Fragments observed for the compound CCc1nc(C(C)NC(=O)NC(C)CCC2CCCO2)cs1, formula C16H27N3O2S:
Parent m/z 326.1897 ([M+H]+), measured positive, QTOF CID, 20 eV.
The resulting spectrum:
peakList = {127.112: (5, "C8H15O+"), 140.053: (100, "C7H10NS+"), 144.139: (11, "C8H18NO+"), 157.080: (57, "C7H13N2S+"), 170.119: (7, "C9H16NO2+"), 183.059: (14, "C8H11N2OS+"), 326.190: (9, "C16H28N3O2S+")}
CCS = 178.2
